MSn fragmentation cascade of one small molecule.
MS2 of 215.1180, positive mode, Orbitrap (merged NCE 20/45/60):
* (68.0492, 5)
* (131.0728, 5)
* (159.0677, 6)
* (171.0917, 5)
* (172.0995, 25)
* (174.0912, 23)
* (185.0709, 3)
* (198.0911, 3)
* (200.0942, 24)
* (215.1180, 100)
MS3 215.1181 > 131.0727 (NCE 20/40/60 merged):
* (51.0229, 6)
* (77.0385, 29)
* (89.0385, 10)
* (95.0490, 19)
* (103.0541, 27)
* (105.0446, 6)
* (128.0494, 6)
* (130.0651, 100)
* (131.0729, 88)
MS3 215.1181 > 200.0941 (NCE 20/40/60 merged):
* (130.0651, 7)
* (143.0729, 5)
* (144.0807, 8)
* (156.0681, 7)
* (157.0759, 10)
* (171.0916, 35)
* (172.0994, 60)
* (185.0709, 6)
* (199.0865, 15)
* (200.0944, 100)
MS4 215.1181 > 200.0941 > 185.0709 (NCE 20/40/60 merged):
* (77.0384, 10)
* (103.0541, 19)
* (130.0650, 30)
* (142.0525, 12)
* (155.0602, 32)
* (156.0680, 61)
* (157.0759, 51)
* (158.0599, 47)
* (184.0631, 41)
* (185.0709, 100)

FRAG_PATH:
C13H15N2O+ -(C4H6NO)-> C9H9N+
C13H15N2O+ -(CH3)-> C12H12N2O+ -(CH3)-> C11H9N2O+
What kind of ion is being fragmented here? [M+H]+
Top-ranked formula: C13H14N2O
What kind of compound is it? Alkaloids and derivatives > Harmala alkaloids
Identify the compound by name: harmaline
Resolved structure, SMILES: COc1ccc2c3c([nH]c2c1)C(C)=NCC3
